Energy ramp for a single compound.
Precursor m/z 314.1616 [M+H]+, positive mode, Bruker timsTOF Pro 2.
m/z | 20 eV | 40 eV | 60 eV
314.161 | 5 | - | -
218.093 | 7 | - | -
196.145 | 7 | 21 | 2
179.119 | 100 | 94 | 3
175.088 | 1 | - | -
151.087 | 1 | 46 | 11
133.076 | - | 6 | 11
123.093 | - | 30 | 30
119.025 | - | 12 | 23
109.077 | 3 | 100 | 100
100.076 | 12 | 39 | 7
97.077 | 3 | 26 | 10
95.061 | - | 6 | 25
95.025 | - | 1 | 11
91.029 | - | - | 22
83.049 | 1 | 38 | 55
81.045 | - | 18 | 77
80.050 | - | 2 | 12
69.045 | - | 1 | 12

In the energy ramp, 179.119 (C10H15N2O+) starts as the base peak and 109.077 (C6H9N2+) ends as it.
Formula: C16H19N5O2
Structure, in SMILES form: CCn1cc(C2OCCCC2NC(=O)c2cc(C#N)c[nH]2)cn1
